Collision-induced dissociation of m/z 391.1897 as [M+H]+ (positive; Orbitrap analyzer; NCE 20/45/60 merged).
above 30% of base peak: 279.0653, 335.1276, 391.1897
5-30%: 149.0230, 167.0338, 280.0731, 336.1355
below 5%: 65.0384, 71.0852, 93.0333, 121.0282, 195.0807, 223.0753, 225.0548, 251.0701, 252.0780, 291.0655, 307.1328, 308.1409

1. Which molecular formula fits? C25H26O4
2. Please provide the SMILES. CC(C)=CCc1cc(-c2cc(=O)c3cc(CC=C(C)C)c(O)cc3o2)ccc1O
3. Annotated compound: Licoflavone B
